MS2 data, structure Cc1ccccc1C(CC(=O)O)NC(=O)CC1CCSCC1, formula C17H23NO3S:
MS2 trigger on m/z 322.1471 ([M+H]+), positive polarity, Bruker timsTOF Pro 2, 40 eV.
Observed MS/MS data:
#mz	int	assignment
91.055	5	C7H7+
93.070	50	C7H9+
99.027	50	C5H7S+
115.058	50	C6H11S+
117.070	7	C9H9+
121.065	100	C8H9O+
143.053	42	C7H11OS+
145.065	9	C10H9O+
